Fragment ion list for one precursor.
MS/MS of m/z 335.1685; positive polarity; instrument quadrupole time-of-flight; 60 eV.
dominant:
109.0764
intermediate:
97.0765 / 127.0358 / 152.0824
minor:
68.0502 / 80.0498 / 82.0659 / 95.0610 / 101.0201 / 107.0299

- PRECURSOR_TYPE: [M+H]+
- Top-ranked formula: C17H20F2N4O
- Give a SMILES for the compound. Cc1c(CNC(=O)N(Cc2ccc(F)cc2F)C2CC2)cnn1C
